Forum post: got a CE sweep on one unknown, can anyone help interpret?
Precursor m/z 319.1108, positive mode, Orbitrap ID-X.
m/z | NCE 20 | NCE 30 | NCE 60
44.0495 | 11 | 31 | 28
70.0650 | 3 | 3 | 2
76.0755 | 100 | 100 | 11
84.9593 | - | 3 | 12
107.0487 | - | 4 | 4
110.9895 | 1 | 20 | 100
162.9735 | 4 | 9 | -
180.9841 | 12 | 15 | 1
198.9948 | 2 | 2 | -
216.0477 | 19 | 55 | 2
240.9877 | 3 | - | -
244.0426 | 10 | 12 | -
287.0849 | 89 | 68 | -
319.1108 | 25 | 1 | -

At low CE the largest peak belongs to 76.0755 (C3H10NO+); by high CE, 110.9895 (C5H3OS+) is largest.
- The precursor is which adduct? [M+H]+
- Formula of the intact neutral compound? C16H18N2O3S
- What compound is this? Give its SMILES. COCCNC(=O)Cc1ccc(NC(=O)c2ccsc2)cc1
